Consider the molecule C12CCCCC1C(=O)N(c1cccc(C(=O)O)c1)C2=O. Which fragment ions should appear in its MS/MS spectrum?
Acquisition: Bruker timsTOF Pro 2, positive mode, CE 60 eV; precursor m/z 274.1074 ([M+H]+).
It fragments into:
'77.039': 32 C6H5+ / '78.035': 26 C5H4N+ / '79.054': 65 C6H7+ / '81.071': 100 C6H9+ / '90.034': 22 C6H4N+ / '91.055': 23 C7H7+ / '92.050': 24 C6H6N+ / '104.050': 62 C7H6N+ / '105.034': 15 C7H5O+ / '118.066': 15 / '120.046': 13 C7H6NO+ / '121.029': 19 C7H5O2+ / '130.065': 15 C9H8N+ / '132.045': 11 C8H6NO+ / '136.039': 14 C7H6NO2+ / '144.083': 12 C10H10N+ / '146.060': 60 C9H8NO+ / '156.084': 12 C11H10N+ / '170.096': 13 C12H12N+ / '172.078': 18 C11H10NO+
